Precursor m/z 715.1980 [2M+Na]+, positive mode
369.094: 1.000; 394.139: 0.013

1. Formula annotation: C17H13F3N4O
2. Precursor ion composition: C34H26F6N8NaO2+
3. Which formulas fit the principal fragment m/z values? 369.094 C17H13F3N4NaO+
4. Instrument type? Bruker timsTOF Pro 2
5. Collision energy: 20 eV
6. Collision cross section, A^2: 257.2
